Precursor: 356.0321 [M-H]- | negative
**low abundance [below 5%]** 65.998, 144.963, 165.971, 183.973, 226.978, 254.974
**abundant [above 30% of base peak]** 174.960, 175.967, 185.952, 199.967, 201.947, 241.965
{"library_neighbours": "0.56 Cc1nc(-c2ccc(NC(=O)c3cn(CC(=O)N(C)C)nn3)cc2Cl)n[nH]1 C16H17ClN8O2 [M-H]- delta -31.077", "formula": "C13H13Cl2N5O3", "smiles": "CN(C)C(=O)Cn1cc(C(=O)Nc2cc(Cl)cc(Cl)c2O)nn1", "instrument": "Bruker timsTOF Pro 2", "collision_energy": "40 eV", "ccs": "185.3"}
